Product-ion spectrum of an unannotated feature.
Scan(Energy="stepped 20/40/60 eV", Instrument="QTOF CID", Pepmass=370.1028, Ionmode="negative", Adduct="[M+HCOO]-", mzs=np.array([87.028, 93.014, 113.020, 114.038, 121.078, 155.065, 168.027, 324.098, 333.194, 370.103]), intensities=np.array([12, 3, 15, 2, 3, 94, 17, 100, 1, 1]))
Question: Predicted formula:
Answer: C15H17F2N3OS
Question: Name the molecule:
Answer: 1-[(3,5-difluorophenyl)methyl]-3-[1-(2-ethyl-1,3-thiazol-4-yl)ethyl]urea
Question: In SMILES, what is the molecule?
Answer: CCc1nc(C(C)NC(=O)NCc2cc(F)cc(F)c2)cs1
